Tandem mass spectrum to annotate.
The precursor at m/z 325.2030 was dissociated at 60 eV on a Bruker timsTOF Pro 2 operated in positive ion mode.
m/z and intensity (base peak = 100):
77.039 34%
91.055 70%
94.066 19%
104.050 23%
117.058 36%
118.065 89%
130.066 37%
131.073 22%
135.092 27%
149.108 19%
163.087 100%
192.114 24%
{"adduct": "[M+H]+", "neutral_mass": "324.1950", "precursor_ion": "C19H25N4O+", "fragments": "163.087 C9H11N2O+, 118.065 C8H8N+, 91.055 C7H7+", "diagnostic_ions": "77.039 = phenyl", "formula": "C19H24N4O", "rdbe": "10", "groups": "amide, aniline nitrogen, benzene ring, pyrrolidine, pyrazole", "smiles": "Cn1nc2c(c1C(=O)N1CCC(Nc3ccccc3)C1)CCCC2"}
